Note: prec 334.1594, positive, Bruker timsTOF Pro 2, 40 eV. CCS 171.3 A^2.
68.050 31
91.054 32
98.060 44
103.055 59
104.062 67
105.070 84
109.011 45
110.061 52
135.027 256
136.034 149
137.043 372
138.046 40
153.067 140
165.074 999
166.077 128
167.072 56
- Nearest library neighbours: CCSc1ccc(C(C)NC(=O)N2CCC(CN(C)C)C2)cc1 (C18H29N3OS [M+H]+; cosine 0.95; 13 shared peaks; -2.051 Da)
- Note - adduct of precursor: [M+H]+
- Monoisotopic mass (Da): 333.1511
- MolecularFormula: C17H23N3O2S
- Any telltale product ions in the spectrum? 91.054 = benzyl/tropylium
- Elucidated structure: CCSc1ccc(C(C)NC(=O)NCc2c(C)noc2C)cc1
